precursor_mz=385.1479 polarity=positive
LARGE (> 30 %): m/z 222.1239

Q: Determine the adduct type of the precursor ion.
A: [M+H]+
Q: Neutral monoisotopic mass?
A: 384.1409
Q: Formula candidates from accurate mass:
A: C17H19F3N4O3 (-0.8 ppm), C9H21ClF4N8O2 (-1.5 ppm), C12H25FN6O3S2 (-1.9 ppm); 63 CHNOPSFCl formulas within 5 ppm
Q: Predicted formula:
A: C17H19F3N4O3
Q: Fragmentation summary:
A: 222.1239 C11H16N3O2+
Q: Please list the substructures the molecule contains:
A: amide; pyridine; pyrazole; trifluoromethyl
Q: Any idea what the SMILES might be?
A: CC1Cc2c(C(=O)NCCOc3ncccc3C(F)(F)F)n[nH]c2C(C)O1
Q: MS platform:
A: Orbitrap ID-X
Q: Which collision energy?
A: 20% (normalized)
